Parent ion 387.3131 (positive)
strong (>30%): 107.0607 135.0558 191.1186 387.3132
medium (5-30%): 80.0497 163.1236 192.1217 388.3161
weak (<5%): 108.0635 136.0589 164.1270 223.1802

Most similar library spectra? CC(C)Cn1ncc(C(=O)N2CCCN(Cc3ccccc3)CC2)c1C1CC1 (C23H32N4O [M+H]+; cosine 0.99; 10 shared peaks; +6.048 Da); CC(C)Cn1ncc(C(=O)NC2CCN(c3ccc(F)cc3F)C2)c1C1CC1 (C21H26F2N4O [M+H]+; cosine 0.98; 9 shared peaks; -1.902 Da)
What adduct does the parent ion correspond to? [M+H]+
Formula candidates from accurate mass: C21H43N2O2P (-1.0 ppm), C23H38N4O (+3.3 ppm), C18H38F4N4 (+6.6 ppm); 11 CHNOPSFCl formulas within 10 ppm
Top-ranked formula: C23H38N4O
For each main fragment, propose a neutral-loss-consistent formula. 191.1186 C11H15N2O+; 135.0558 C7H7N2O+; 107.0607 C6H7N2+
Report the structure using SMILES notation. CC(C)Cn1ncc(C(=O)N2CCC(CCCN3CCCC3)CC2)c1C1CC1
Instrument: Bruker timsTOF Pro 2
Energy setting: stepped 20/40/60 eV
CCS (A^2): 198.2
